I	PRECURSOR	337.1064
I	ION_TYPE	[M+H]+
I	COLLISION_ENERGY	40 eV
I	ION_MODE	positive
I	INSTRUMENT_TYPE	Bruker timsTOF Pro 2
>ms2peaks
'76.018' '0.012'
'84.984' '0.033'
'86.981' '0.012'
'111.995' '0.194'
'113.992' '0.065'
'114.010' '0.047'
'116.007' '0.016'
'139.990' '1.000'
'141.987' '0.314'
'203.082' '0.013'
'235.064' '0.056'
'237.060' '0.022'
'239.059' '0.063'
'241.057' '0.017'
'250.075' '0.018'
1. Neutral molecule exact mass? 336.0989
2. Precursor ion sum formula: C15H18ClN4O3+
3. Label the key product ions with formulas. 239.059 C11H12ClN2O2+; 139.990 C6H3ClNO+; 111.995 C5H3ClN+
4. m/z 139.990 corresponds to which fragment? C6H3ClNO+
5. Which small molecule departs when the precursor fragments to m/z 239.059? C4H6N2O
6. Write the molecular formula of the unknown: C15H17ClN4O3
7. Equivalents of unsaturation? 9
8. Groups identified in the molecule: amide, alcohol, pyridine, piperidine, aryl chloride
9. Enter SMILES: Cc1noc(CC2(O)CCCN(C(=O)c3ccncc3Cl)C2)n1
